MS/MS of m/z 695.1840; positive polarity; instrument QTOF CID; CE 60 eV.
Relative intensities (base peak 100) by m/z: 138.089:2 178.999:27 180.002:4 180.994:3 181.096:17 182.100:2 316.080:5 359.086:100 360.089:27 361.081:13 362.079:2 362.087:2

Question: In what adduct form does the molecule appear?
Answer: [2M+Na]+
Question: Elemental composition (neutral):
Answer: C16H20N2O2S2
Question: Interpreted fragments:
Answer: 181.096 C7H14N2NaO2+
Question: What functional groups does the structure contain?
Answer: urea; thiophene
Question: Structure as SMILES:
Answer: O=C(NCCC1CCCO1)NC(c1cccs1)c1cccs1
